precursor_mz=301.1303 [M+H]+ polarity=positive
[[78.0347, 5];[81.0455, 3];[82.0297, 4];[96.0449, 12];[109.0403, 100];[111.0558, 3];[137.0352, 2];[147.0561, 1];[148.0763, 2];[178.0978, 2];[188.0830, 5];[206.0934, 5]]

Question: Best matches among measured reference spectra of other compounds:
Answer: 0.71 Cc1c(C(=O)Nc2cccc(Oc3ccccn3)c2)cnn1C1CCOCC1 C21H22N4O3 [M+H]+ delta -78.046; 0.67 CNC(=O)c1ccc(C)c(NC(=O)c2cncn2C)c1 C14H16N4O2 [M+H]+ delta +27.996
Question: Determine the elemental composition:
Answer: C15H16N4O3
Question: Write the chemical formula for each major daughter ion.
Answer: 206.0934 C10H12N3O2+; 188.0830 C10H10N3O+; 109.0403 C5H5N2O+; 96.0449 C5H6NO+; 78.0347 C5H4N+
Question: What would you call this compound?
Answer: 2-methoxy-4-[3-(pyridin-2-yloxy)pyrrolidine-1-carbonyl]pyrimidine
Question: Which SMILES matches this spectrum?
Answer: COc1nccc(C(=O)N2CCC(Oc3ccccn3)C2)n1
Question: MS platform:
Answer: Bruker timsTOF Pro 2
Question: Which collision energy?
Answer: 40 eV
Question: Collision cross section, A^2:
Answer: 162.1
